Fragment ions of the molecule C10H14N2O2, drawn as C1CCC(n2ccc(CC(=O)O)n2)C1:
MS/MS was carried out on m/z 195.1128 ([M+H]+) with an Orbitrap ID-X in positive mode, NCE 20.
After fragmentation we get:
> 30 %: 149.1071 [C9H13N2+] / 195.1129 [C10H15N2O2+] / 127.0500 [C5H7N2O2+] | 5–30 %: 81.0444 [C4H5N2+] / 69.0696 [C5H9+] | ≤ 5 %: 99.0550 [C4H7N2O+]
